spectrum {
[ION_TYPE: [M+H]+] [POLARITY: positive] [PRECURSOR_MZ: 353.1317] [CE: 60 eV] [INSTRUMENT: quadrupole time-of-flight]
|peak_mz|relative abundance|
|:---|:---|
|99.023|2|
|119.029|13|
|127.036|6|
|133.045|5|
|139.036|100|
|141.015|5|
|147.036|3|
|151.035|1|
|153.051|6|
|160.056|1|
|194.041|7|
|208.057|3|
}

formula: C17H18F2N2O4
smiles: O=C(CCc1ncc(-c2c(F)cccc2F)o1)NCC1COCCO1
